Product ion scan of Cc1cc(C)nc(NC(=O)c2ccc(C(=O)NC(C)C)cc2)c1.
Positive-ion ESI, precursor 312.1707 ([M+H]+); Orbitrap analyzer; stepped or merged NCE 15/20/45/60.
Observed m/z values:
Ion m/z: 312.1707,79.0539,106.0648,124.0754,190.0862,134.0961,103.0175,105.0331,294.1602,95.0488,148.0390,129.0444,147.0675,117.0695,77.0382,119.0726,91.0538
Intensity: 100,22,19,14,13,10,10,9,9,7,4,4,4,3,3,3,2
ann: C18H22N3O2+,C6H7+,C7H8N+,-,C11H12NO2+,C9H12N+,C7H3O+,C7H5O+,C18H20N3O+,-,C8H6NO2+,C8H5N2+,C9H9NO+,-,C6H5+,C8H9N+,C7H7+
